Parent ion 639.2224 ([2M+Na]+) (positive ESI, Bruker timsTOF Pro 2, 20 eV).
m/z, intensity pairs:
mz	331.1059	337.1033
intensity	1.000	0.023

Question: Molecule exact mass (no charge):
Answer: 308.1161
Question: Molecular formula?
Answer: C18H16N2O3
Question: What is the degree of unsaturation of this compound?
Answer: 12
